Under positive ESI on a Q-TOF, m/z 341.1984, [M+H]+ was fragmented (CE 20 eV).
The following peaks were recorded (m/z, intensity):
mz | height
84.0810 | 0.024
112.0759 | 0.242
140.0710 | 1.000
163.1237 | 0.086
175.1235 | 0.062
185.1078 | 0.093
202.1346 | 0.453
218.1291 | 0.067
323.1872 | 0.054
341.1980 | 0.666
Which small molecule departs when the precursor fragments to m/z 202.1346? C7H9NO2
Provide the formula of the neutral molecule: C19H24N4O2
List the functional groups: amide; lactam; benzene ring; pyrazole
Structure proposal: Cc1cc(C)n(-c2ccccc2CNC(=O)CN2CCCCC2=O)n1
